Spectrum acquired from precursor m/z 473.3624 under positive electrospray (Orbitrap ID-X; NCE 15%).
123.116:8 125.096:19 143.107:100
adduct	[M+H-H2O]+
candidate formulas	C30H50O5 (-0.3 ppm), C31H51FOS (+2.5 ppm), C27H51FO6 (-2.6 ppm), C28H55FOS2 (-4.4 ppm); 19 CHNOPSFCl formulas within 5 ppm
formula	C30H50O5
rdbe	6
class	Terpene glycosides
np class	Terpenoids / Triterpenoids / Cycloartane triterpenoids
groups	alcohol, steroid-type tetracycle
smiles	CC(C)(O)C1CCC(C)(C2C(O)CC3(C)C4CC(O)C5C(C)(C)C(O)CCC56CC46CCC23C)O1
name	Cycloastragenol
main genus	Astragalus
